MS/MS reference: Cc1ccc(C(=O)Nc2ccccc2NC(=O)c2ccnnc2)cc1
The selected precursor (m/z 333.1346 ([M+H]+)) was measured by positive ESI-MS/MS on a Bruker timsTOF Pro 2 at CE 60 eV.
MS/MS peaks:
(65.039) 54
(91.054) 999
(119.049) 283
Collision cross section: 186.3
